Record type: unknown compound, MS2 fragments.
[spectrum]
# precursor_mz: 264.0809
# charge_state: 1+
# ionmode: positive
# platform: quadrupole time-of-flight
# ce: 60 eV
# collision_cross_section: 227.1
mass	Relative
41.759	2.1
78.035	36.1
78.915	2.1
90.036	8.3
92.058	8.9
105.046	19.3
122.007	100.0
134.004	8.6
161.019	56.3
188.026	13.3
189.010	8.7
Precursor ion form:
[M+H]+
Candidate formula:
C12H13N3O2S
Annotation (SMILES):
CC(CO)NC(=O)c1csc(-c2ccccn2)n1
